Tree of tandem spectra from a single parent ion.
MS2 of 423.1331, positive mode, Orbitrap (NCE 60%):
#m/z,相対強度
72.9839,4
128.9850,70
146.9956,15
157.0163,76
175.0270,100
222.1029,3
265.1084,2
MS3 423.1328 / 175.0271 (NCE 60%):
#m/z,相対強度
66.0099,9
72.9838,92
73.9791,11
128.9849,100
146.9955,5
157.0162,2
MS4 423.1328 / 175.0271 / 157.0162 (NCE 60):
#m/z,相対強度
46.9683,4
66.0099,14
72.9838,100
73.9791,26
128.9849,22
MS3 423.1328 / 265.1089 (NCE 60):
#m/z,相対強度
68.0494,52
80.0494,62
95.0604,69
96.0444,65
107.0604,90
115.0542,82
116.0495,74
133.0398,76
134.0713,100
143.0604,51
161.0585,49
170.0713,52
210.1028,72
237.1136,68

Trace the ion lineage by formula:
C21H20ClN6O2+, minus C6H7ClN2O gives C15H13N4O+
1. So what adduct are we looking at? [M+H]+
2. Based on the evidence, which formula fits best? C21H19ClN6O2
3. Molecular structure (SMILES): CCn1cc(Cl)c(C(=O)N2CCc3c(nc4cc(-c5ccccc5)[nH]n4c3=O)C2)n1
